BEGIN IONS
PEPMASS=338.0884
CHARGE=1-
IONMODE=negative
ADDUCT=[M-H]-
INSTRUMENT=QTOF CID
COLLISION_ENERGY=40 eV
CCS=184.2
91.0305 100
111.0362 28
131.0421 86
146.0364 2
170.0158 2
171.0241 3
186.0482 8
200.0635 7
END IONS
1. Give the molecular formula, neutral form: C16H16ClF2N3O
2. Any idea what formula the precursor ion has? C16H15ClF2N3O-
3. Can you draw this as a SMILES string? c1cccc(Cl)c1C1CC(NC(=O)c2cn(C)nc2C(F)F)C1
